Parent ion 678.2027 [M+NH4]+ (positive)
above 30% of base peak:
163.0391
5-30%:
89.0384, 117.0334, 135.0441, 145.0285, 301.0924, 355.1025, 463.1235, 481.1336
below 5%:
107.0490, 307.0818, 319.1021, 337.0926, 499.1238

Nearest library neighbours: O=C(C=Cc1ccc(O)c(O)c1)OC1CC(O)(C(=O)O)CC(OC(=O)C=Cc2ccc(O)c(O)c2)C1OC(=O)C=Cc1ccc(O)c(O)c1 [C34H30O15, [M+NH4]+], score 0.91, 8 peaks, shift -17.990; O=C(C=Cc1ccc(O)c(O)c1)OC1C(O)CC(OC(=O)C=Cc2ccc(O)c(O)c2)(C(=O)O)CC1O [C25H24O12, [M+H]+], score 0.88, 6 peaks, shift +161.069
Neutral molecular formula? C31H32O16
Identify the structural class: Carboxylic acids and derivatives / Pentacarboxylic acids and derivatives
Detected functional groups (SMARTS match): carboxylic acid; ester; phenol; alcohol; benzene ring
Give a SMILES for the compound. CC(O)(CC(=O)O)CC(=O)OC1C(OC(=O)C=Cc2ccc(O)c(O)c2)CC(O)(C(=O)O)CC1OC(=O)C=Cc1ccc(O)c(O)c1
MS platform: Orbitrap ID-X
Collision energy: stepped or merged NCE 15/20/60
